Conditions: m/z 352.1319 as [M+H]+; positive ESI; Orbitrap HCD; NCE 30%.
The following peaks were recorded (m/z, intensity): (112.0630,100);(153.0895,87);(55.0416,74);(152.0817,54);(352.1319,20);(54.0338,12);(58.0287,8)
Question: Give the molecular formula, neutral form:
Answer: C16H21N3O4S
Question: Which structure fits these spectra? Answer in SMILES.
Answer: n1(C)nc(C)c2c1OCCN2S(=O)(=O)c1ccc(OCC)c(C)c1
